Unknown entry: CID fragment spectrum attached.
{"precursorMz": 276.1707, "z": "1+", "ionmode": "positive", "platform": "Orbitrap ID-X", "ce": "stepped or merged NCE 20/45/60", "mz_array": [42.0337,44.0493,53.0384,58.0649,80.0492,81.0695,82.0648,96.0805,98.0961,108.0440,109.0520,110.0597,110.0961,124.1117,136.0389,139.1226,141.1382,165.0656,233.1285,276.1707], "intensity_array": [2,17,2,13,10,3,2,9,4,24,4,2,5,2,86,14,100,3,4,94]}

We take [M+H]+, so the intact neutral weighs 276.1707 - 1.0073 = 275.1634 Da.
Note: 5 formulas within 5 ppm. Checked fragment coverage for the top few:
C15H21N3O2 +0.2 ppm, 100%
C8H21N9S -2.3 ppm, 62%
C10H22ClN7 +3.3 ppm, 60%
C12H22FN3O3 -4.0 ppm, 63%
Top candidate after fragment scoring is C15H21N3O2 at +0.2 ppm with RDBE 7.
Explaining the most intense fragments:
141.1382 C8H17N2+, loss of C7H5NO2
139.1226 C8H15N2+, loss of C7H7NO2
136.0389 C7H6NO2+, loss of C8H16N2
110.0961 C7H12N+, loss of C8H10N2O2
108.0440 C6H6NO+, loss of C9H16N2O
96.0805 C6H10N+, loss of C9H12N2O2
80.0492 C5H6N+, loss of C10H16N2O2
58.0649 C3H8N+, loss of C12H14N2O2
44.0493 C2H6N+, loss of C13H16N2O2
Spectrum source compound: CN1CC2CN(C(=O)Cc3cncc(O)c3)CC2(C)C1, C15H21N3O2.
